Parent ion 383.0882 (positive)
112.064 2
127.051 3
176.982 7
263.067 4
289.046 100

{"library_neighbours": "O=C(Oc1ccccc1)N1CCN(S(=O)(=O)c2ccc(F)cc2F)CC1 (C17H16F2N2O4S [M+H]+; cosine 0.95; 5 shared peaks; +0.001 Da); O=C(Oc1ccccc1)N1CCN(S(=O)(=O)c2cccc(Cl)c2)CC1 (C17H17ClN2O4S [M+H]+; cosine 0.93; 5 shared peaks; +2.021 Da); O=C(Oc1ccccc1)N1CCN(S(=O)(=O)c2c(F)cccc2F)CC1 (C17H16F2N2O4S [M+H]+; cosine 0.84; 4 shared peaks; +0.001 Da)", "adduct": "[M+H]+", "neutral_mass": "382.0799", "formula": "C17H16F2N2O4S", "precursor_ion": "C17H17F2N2O4S+", "groups": "sulfonamide, carbamate, benzene ring, piperazine, aryl fluoride", "smiles": "O=C(Oc1ccccc1)N1CCN(S(=O)(=O)c2ccc(F)c(F)c2)CC1", "name": "phenyl 4-(3,4-difluorobenzenesulfonyl)piperazine-1-carboxylate", "instrument": "Bruker timsTOF Pro 2", "collision_energy": "20 eV", "ccs": "183.9"}
